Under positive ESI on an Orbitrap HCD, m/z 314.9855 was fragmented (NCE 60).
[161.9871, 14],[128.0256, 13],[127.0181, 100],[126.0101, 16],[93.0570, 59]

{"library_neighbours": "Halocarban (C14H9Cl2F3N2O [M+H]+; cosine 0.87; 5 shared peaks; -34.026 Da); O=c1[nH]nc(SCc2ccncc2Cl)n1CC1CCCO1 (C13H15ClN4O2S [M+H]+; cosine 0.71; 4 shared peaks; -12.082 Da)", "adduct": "[M+H]+", "formula": "C13H9Cl3N2O", "fragments": "161.9871 C6H6Cl2N+; 128.0256 C6H7ClN+; 126.0101 C6H5ClN+; 93.0570 C6H7N+", "class": "Benzene and substituted derivatives / Halobenzenes", "groups": "urea; benzene ring; aryl chloride", "smiles": "O=C(Nc1ccc(Cl)cc1)Nc1ccc(Cl)c(Cl)c1", "name": "Triclocarban"}
